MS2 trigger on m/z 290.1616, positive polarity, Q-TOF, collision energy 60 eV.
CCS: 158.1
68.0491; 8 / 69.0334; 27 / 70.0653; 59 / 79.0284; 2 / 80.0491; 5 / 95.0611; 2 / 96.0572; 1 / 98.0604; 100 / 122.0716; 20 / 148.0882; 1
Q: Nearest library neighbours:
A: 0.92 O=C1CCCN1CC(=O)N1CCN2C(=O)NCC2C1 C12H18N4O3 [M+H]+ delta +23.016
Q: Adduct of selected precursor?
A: [M+H]+
Q: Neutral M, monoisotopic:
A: 289.1539
Q: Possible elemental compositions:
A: C14H19N5O2 (+1.6 ppm), C9H20ClN9 (+4.5 ppm), C9H19F4N5O (+6.1 ppm); 11 CHNOPSFCl formulas within 10 ppm
Q: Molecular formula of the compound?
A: C14H19N5O2
Q: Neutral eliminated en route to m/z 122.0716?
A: C8H12N2O2
Q: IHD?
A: 8
Q: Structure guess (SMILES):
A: O=C(CN1CCCC1=O)N1CCN(c2ncccn2)CC1
